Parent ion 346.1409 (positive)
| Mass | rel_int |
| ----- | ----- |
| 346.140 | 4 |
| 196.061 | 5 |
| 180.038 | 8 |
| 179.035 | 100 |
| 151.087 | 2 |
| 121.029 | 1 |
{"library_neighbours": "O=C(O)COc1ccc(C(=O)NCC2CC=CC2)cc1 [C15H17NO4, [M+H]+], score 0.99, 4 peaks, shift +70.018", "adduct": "[M+H]+", "candidate_formulas": "C17H19N3O5 (+3.3 ppm), C10H16FN9O4 (+7.8 ppm), C22H19NO3 (-8.3 ppm); 61 CHNOPSFCl formulas within 10 ppm", "formula": "C17H19N3O5", "precursor_ion": "C17H20N3O5+", "smiles": "Cc1nc(C2(NC(=O)c3ccc(OCC(=O)O)cc3)CCCC2)no1", "instrument": "Bruker timsTOF Pro 2", "collision_energy": "20 eV", "ccs": "185.4"}
